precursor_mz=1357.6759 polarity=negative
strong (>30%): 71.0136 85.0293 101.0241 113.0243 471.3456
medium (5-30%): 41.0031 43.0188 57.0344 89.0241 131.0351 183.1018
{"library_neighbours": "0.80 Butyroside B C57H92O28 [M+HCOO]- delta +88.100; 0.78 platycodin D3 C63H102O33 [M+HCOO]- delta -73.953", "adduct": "[M-H]-", "neutral_mass": "1358.6871", "formula": "C67H106O28", "fragments": "471.3456 C30H47O4-, 183.1018 C10H15O3-, 113.0243 C5H5O3-, 101.0241 C4H5O3-, 89.0241 C3H5O3-, 85.0293 C4H5O2-, 71.0136 C3H3O2-, 43.0188 C2H3O-", "smiles": "C=CC(C)(O)CCC=C(C)C(=O)OC1CC2(C(=O)O)CCC3(C)C(=CCC4C5(C)CCC(OC6OC(COC7OCC(O)C(O)C7O)C(O)C(OC7OCC(O)C(O)C7O)C6OC6OC(CO)C(O)C(O)C6OC6OCC(O)C(O)C6O)C(C)(C)C5CCC43C)C2CC1(C)C", "instrument": "Orbitrap ID-X, MSn scans merged into one pseudo-MS2", "collision_energy": "NCE 20/40/45/60 merged"}
